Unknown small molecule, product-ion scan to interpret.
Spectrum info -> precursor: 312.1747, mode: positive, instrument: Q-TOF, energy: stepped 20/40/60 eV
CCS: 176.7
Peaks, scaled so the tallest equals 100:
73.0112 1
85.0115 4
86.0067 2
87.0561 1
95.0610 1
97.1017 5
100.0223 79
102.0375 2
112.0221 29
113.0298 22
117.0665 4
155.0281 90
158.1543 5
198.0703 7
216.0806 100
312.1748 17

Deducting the [M+H]+ adduct from the precursor gives 312.1747 - 1.0073 = 311.1674 Da.
At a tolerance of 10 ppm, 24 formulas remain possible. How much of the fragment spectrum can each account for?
C15H25N3O2S +2.2 ppm, 100%
C14H27ClFNO3 +3.5 ppm, 59%
C13H27FNO4P +4.0 ppm, 59%
C10H26ClN7S +4.9 ppm, 89%
C8H22FN9OS +7.1 ppm, 70%
Flag: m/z 117.0665 has no C10H26ClN7S-derived formula; C15H25N3O2S gives C4H9N2O2+.
Highest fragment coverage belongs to C15H25N3O2S, which deviates by +2.2 ppm and has RDBE 5.
Fragment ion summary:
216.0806 C8H14N3O2S+, loss of C7H12
198.0703 C8H12N3OS+, loss of C7H14O
158.1543 C9H20NO+, loss of C6H6N2OS
155.0281 C6H7N2OS+, loss of C9H19NO
117.0665 C4H9N2O2+, loss of C11H17NS
113.0298 C5H7NS+, loss of C10H19N2O2
112.0221 C5H6NS+, loss of C10H20N2O2
100.0223 C4H6NS+, loss of C11H20N2O2
97.1017 C7H13+, loss of C8H13N3O2S
This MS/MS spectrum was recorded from Cc1ncsc1CNC(=O)NCCOC1CCCCC1C, which has the formula C15H25N3O2S.
